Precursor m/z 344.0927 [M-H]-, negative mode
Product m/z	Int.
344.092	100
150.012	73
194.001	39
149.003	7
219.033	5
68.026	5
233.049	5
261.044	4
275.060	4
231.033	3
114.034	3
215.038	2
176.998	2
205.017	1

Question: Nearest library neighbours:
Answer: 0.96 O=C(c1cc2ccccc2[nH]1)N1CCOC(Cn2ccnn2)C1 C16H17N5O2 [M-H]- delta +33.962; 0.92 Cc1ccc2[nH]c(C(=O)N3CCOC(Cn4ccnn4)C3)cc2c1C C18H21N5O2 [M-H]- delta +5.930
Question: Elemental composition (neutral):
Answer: C16H16ClN5O2
Question: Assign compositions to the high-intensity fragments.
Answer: 275.060 C14H12ClN2O2-, 261.044 C13H10ClN2O2-, 233.049 C12H10ClN2O-, 231.033 C12H8ClN2O-, 219.033 C11H8ClN2O-, 150.012 C8H5ClN-, 149.003 C8H4ClN-, 68.026 C2H2N3-
Question: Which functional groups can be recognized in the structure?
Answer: amide, benzene ring, indole, morpholine, aryl chloride
Question: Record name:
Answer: 5-chloro-2-{2-[(1H-1,2,3-triazol-1-yl)methyl]morpholine-4-carbonyl}-1H-indole
Question: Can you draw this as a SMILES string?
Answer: c1c(Cl)ccc2[nH]c(C(=O)N3CCOC(Cn4ccnn4)C3)cc12
Question: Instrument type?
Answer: Bruker timsTOF Pro 2
Question: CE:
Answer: 20/40/60 eV combined
Question: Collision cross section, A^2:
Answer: 177.7
